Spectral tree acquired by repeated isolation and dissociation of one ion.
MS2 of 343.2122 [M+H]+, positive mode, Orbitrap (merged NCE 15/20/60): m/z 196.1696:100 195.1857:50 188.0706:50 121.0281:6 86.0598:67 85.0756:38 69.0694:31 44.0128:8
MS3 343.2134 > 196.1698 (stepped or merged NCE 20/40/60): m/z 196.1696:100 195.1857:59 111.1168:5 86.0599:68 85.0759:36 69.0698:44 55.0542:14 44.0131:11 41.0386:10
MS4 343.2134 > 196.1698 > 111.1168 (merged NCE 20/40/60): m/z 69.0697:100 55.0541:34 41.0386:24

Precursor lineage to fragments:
C19H27N4O2+ -(C7H5N3O)-> C12H22NO+ -(C4H7NO)-> C8H15+
- State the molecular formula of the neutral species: C19H26N4O2
- Identify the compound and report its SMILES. CC1C(C)CCCC1NC(=O)CCCn1nnc2ccccc2c1=O
